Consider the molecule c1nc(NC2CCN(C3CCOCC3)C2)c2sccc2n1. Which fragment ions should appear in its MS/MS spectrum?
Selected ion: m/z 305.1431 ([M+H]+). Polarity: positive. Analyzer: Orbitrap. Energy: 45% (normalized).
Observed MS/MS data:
55.0539/13% [C4H7+] 67.0538/16% [C5H7+] 70.0647/48% [C4H8N+] 82.0647/35% [C5H8N+] 84.0803/14% [C5H10N+] 110.0960/26% [C7H12N+] 154.1222/13% [C9H16NO+] 176.0274/37% [C8H6N3S+] 192.0586/17% [C9H10N3S+] 204.0587/100% [C10H10N3S+] 221.0854/22% [C10H13N4S+] 305.1431/62% [C15H21N4OS+]
